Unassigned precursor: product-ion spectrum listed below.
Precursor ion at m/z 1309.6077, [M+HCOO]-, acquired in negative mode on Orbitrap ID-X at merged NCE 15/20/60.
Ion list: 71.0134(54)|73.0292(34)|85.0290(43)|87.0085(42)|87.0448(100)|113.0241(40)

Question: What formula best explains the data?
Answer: C60H96O28
Question: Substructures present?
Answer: carboxylic acid, ester, alcohol, glycoside
Question: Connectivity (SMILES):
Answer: CC(=O)OC1C(OC(=O)C(C)C)C2(CO)C(CC1(C)C)C1=CCC3C4(C)CCC(OC5OC(C)C(OC6OC(C(=O)O)C(O)C(OC7OC(CO)C(O)C(O)C7OC7OC(CO)C(O)C(O)C7O)C6O)C(O)C5O)C(C)(C)C4CCC3(C)C1(C)C(O)C2O
